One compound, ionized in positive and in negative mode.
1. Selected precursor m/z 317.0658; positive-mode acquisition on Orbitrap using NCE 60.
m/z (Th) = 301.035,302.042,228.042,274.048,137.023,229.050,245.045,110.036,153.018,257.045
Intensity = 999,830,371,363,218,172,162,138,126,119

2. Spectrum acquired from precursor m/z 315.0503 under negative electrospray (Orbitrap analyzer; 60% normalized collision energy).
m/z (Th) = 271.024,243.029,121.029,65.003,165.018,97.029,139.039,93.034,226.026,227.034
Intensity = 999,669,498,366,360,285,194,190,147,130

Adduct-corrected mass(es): 316.0585 from 317.0658 as [M+H]+; 316.0576 from 315.0503 as [M-H]-.
Q: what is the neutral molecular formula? C16H12O7
Q: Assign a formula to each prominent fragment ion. from the [M-H]- precursor, 271.024 C14H7O6-; 165.018 C8H5O4-; 93.034 C6H5O-
Class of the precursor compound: Phenylpropanoids and polyketides / Flavonoids
NP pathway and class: Shikimates and Phenylpropanoids; Flavonoids; Flavonols
What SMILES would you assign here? COc1cc(O)cc2oc(-c3ccc(O)c(O)c3)c(O)c(=O)c12
Compound: Azaleatin
Found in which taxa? Rhododendron luteum, Rhododendron dauricum, Carya illinoinensis, among others
